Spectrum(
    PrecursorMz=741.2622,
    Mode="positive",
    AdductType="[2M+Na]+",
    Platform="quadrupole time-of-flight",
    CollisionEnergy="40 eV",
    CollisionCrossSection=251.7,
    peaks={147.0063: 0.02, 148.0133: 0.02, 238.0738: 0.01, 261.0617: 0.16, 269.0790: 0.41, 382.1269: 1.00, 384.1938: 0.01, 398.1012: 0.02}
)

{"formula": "C19H21NO6", "fragments": "382.1269 C19H21NNaO6+", "smiles": "c1cc(COc2ccc(C)cc2C)oc1C(=O)N1CCOCC1C(=O)O"}
